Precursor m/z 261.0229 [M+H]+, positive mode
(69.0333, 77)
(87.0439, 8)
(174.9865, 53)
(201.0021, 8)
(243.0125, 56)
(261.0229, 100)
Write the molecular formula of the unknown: C9H13BrN2O2. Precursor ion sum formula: C9H14BrN2O2+. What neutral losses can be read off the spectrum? H2O (water) to 243.0125, C2H4O2 (acetic acid) to 201.0021. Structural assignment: Cc1nn(C(C)CC(=O)O)c(C)c1Br. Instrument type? Orbitrap ID-X. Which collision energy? NCE 20%.
